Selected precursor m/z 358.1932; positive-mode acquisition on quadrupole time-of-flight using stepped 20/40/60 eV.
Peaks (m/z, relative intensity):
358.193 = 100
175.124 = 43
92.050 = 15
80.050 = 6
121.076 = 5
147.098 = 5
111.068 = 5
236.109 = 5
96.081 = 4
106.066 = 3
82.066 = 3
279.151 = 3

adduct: [M+H]+
formula: C20H24FN3O2
smiles: N1(Cc2ccncc2)CCC(NC(=O)COc2cc(C)ccc2F)CC1
